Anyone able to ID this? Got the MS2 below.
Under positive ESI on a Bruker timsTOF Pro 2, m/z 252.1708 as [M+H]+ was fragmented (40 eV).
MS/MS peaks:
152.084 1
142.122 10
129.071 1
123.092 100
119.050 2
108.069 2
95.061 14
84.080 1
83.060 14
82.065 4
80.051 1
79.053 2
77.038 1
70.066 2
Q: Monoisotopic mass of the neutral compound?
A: 251.1634
Q: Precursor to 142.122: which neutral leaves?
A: C5H6N2O
Q: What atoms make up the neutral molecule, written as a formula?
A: C13H21N3O2
Q: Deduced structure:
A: CCC1(O)CN(C(=O)C(C)(C)c2cnn(C)c2)C1
